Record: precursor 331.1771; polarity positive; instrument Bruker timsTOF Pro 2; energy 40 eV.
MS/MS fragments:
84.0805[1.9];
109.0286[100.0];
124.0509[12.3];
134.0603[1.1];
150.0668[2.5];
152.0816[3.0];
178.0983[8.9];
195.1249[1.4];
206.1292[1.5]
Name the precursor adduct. [M+H]+. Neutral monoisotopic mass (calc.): 330.1692. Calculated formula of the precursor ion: C17H23N4O3+. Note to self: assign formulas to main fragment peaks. 178.0983 C9H12N3O+; 152.0816 C7H10N3O+; 124.0509 C5H6N3O+; 109.0286 C6H5O2+. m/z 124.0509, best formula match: C5H6N3O+. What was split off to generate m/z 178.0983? C8H11NO2. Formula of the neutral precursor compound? C17H22N4O3. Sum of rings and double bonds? 9. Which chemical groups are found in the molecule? amide; aniline nitrogen; piperidine; furan; pyrimidine. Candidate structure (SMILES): CCOc1cc(N2CCC(NC(=O)c3ccoc3C)CC2)ncn1. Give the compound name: N-[1-(6-ethoxypyrimidin-4-yl)piperidin-4-yl]-2-methylfuran-3-carboxamide.
